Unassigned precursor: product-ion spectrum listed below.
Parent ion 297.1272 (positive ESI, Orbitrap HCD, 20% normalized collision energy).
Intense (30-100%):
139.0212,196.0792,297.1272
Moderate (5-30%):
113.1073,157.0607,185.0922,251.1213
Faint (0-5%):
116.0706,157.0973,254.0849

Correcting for [M+H]+, the parent compound comes out at 297.1272 - 1.0073 = 296.1199 Da.
The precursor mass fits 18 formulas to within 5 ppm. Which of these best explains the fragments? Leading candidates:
C14H20N2O3S +1.6 ppm, 100%
C11H21FN2O4S -2.3 ppm, 23%
C9H21ClN6OS +4.4 ppm, 30%
The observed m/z 251.1213 matches C13H19N2OS+, which is contained in C14H20N2O3S and absent from C9H21ClN6OS.
Formula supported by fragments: C14H20N2O3S, +1.6 ppm, RDBE 6.
The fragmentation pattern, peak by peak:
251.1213 C13H19N2OS+, loss of formic acid (or H2O + CO) (CH2O2)
196.0792 C10H14NOS+, loss of C4H7NO2
185.0922 C8H13N2O3+, loss of C6H8S
157.0607 C6H9N2O3+, loss of C8H12S
139.0212 C7H7OS+, loss of C7H14N2O2
116.0706 C5H10NO2+, loss of C9H11NOS
113.1073 C6H13N2+, loss of C8H8O3S
Output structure c1(C(=O)N2CCCN(CC(=O)O)CC2)ccc(CC)s1, formula C14H20N2O3S.
